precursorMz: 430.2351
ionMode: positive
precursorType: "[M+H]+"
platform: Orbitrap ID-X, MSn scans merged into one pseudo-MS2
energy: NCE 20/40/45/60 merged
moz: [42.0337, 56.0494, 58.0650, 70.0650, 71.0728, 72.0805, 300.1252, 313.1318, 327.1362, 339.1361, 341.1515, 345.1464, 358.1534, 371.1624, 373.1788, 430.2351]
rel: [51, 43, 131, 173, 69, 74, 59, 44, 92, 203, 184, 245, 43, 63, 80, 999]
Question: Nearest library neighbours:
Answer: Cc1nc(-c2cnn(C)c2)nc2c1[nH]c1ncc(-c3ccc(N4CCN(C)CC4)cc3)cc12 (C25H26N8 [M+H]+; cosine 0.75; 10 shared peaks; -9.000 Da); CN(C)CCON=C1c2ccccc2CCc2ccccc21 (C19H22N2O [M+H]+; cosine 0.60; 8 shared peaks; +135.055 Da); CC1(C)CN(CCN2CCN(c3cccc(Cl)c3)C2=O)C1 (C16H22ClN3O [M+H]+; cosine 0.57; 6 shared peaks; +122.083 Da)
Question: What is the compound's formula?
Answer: C24H27N7O
Question: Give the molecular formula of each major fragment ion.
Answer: 345.1464 C19H17N6O+, 341.1515 C20H17N6+, 339.1361 C20H15N6+
Question: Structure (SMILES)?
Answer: COc1cc(N2CCN(C)CC2)ccc1Nc1nccc(-c2cn(C)c3cnccc23)n1
